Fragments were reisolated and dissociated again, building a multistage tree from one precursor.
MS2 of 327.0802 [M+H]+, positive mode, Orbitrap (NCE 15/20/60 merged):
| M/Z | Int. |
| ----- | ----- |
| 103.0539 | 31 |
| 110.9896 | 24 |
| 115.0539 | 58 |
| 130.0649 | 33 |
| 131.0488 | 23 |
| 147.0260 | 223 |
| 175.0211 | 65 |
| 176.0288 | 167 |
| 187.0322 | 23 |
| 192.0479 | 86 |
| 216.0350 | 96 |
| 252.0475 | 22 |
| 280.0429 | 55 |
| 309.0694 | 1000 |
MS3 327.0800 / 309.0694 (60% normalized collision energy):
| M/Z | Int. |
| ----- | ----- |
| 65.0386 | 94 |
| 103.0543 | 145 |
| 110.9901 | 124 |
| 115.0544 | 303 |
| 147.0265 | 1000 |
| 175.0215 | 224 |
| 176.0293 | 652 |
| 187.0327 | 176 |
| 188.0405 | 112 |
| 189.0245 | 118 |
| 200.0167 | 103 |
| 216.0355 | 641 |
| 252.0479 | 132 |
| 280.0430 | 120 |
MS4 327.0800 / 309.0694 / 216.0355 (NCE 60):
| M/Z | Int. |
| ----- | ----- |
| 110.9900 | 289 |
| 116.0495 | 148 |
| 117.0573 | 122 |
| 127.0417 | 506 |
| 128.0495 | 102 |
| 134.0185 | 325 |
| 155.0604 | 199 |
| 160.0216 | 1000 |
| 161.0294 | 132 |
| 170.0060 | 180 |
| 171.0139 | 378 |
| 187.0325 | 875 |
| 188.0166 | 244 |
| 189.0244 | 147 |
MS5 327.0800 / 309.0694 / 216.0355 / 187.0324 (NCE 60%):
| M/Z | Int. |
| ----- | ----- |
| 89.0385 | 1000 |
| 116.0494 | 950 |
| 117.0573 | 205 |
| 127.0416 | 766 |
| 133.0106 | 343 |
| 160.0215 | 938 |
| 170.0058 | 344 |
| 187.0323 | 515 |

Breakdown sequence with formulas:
C17H15N2O3S+, minus H2O gives C17H13N2O2S+
1. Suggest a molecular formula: C17H14N2O3S
2. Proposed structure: C(O)(CNc1nc2ccccc2o1)c1ccc(-c2ccco2)s1
